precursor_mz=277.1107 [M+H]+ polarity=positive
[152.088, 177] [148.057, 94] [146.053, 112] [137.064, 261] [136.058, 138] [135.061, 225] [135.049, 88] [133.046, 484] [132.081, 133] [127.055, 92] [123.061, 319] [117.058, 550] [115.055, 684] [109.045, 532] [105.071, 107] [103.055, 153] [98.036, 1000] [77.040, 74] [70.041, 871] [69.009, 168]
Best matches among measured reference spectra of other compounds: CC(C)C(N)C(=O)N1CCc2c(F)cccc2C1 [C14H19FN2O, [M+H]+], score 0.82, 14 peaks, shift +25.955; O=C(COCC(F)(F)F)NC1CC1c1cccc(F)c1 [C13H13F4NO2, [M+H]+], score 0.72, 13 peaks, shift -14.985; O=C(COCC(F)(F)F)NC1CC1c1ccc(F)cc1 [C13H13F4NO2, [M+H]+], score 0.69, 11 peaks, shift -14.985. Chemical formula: C13H13FN4O2. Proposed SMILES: O=C(Cn1cn[nH]c1=O)N1CCc2cccc(F)c2C1. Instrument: Bruker timsTOF Pro 2. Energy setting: 60 eV.
